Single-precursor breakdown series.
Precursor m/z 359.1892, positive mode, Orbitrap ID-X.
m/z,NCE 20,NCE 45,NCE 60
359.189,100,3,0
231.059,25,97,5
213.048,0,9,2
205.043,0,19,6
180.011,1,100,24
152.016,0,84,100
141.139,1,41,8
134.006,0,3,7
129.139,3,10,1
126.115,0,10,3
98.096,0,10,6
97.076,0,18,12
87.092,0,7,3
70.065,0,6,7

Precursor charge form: [M+H]+. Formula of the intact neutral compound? C19H26N4OS. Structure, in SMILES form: CC(C)N1CCN(C2CCN(C(=O)c3nccc4ccsc34)C2)CC1.
